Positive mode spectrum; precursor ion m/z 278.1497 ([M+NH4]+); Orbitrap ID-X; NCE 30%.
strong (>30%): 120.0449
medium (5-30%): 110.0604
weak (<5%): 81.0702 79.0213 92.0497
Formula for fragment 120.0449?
C7H6NO+
Loss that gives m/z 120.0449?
C7H14N2O2
What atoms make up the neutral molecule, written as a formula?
C14H16N2O3
Sum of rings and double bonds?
8
Connectivity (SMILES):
CN1Cc2c(NC(=O)C3(C)COC3)cccc2C1=O
